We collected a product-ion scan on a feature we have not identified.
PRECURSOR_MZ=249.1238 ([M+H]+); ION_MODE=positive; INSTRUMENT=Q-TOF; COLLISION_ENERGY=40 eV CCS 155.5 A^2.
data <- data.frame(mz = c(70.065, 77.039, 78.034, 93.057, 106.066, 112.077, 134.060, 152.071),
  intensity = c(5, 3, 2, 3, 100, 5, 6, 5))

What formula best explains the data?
C13H16N2O3
Exam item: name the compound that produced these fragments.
(2R)-1-[3-(pyridin-4-yl)propanoyl]pyrrolidine-2-carboxylic acid
Predicted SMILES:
O=C(O)C1CCCN1C(=O)CCc1ccncc1
